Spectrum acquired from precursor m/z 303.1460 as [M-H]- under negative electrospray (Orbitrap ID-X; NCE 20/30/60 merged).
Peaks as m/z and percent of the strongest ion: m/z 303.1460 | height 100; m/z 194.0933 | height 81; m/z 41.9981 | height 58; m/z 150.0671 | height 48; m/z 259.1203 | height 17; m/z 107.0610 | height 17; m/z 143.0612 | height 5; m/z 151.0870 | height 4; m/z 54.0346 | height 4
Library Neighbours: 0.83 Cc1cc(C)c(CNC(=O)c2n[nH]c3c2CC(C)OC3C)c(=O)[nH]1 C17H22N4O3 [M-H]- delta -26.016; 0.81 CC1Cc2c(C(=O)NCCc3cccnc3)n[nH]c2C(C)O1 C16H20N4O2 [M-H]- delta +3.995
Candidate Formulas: C15H20N4O3 (-0.9 ppm), C11H24F3N2O2P (+1.7 ppm), C9H21N8O2P (+2.5 ppm), C14H24O7 (+3.5 ppm), C12H21FN4O4 (-4.6 ppm); 13 CHNOPSFCl formulas within 5 ppm
Formula: C15H20N4O3
Precursor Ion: C15H19N4O3-
Diagnostic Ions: 41.9981 = cyanate
Groups: amide, pyrazole
Smiles: Cc1noc(C)c1CNC(=O)c1n[nH]c2c1CC(C)OC2C
